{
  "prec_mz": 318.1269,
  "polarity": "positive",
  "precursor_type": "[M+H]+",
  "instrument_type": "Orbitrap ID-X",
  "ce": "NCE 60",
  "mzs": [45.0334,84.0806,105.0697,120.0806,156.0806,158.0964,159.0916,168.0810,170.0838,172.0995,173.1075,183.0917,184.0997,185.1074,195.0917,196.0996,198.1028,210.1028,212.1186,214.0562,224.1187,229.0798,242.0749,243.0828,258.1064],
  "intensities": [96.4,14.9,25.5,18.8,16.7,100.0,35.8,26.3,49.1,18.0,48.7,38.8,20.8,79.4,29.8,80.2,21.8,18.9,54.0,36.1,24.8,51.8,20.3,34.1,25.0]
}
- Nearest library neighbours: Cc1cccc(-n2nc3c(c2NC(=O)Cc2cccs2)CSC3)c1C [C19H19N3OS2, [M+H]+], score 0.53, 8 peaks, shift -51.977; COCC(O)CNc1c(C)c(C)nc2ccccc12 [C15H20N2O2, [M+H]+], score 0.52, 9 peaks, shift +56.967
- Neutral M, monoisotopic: 317.1198
- what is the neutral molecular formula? C16H19N3O2S
- Groups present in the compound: amide; methoxy; thioether; benzene ring; pyrazole
- Structure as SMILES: COCC(=O)Nc1c2c(nn1-c1ccc(C)cc1C)CSC2
